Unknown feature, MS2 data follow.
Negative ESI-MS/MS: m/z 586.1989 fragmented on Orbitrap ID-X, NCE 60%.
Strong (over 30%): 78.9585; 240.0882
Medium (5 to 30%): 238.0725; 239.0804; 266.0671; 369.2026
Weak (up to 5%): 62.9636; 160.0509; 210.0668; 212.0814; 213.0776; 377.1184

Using [M-H]-, the arithmetic 586.1989 + 1.0073 gives 587.2062 Da for M.
Elemental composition C26H31FN7O6P (+0.7 ppm, RDBE 15), picked from 299 formulas within 5 ppm.
Peak-by-peak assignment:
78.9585 O3P-, loss of C26H30FN7O3; metaphosphate
62.9636 O2P-, loss of C26H30FN7O4
Fragment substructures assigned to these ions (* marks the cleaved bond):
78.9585 *P(=O)(O)O
Compound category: Diazanaphthalenes / Benzodiazines
On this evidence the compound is Barasertib (C26H31FN7O6P), SMILES CCN(CCCOc1ccc2c(Nc3cc(CC(=O)Nc4cccc(F)c4)[nH]n3)ncnc2c1)CCOP(=O)(O)O.
